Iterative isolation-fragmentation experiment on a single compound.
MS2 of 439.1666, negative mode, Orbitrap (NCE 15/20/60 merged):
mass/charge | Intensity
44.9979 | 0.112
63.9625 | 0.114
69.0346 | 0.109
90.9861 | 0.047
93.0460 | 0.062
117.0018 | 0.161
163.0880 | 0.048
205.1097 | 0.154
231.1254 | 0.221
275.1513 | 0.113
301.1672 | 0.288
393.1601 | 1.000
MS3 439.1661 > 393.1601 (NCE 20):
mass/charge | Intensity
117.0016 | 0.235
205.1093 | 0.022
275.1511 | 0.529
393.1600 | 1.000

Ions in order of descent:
C19H27N4O6S- -(CH2O2)-> C18H25N4O4S-
How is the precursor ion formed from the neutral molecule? [M+HCOO]-
Deduce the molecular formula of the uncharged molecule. C18H26N4O4S
Molecular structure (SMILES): CC(C)C(=O)Nc1cc(C(=O)N2CCN(C3CCS(=O)(=O)C3)CC2)ccn1
